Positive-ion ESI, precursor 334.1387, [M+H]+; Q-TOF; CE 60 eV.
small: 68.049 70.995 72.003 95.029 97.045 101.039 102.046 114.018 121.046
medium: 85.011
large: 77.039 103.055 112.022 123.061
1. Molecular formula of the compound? C17H20FN3OS
2. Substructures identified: urea, benzene ring, thiazole, aryl fluoride
3. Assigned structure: Cc1cnc(CNC(=O)N(C2CC2)C(C)c2ccccc2F)s1
